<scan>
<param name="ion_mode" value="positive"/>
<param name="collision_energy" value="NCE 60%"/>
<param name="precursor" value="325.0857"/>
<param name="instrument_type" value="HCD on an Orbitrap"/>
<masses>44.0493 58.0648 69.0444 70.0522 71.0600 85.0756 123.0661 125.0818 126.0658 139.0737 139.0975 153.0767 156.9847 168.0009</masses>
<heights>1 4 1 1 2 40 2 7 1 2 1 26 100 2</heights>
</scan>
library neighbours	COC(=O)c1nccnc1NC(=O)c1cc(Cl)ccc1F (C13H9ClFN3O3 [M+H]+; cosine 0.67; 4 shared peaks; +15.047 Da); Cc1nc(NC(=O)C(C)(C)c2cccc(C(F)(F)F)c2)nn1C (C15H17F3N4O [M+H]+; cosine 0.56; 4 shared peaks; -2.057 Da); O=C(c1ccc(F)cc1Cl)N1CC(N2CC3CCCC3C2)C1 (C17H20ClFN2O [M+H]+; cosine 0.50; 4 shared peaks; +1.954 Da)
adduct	[M+H]+
neutral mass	324.0789
formula	C14H14ClFN4O2
fragments	156.9847 C7H3ClFO+; 153.0767 C6H9N4O+; 125.0818 C5H9N4+
rdbe	9
groups	amide; methoxy; benzene ring; pyrimidine; aryl fluoride; aryl chloride
smiles	COc1ncc(NC(=O)c2ccc(F)cc2Cl)c(N(C)C)n1
